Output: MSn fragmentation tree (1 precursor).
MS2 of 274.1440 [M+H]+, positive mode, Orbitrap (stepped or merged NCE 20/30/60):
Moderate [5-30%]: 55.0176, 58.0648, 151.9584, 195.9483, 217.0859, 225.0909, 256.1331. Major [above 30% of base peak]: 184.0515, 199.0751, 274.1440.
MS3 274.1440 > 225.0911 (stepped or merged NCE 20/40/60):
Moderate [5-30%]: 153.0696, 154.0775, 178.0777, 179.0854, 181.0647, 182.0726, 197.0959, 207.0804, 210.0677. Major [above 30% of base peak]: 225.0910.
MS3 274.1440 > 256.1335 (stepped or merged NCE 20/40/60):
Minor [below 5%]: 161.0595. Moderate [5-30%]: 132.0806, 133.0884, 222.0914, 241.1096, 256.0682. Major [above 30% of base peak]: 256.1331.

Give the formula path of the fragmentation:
C16H20NO3+ -(CH7NO)-> C15H13O2+
C16H20NO3+ -(H2O)-> C16H18NO2+
What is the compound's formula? C16H19NO3. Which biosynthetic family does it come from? Alkaloids; Tyrosine alkaloids. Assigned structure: Oc1ccc2c3c1OC1CC(O)C=CC31CCN(C)C2. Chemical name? Sanguinine.
